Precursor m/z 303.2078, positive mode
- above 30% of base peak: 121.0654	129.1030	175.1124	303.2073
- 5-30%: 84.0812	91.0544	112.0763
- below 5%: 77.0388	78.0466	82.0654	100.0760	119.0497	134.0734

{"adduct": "[M+H]+", "neutral_mass": "302.1994", "formula": "C18H26N2O2", "smiles": "COc1ccc(C2(NC(=O)C3CCN(C)C3)CCCC2)cc1", "instrument": "Bruker timsTOF Pro 2", "collision_energy": "stepped 20/40/60 eV", "ccs": "179.4"}
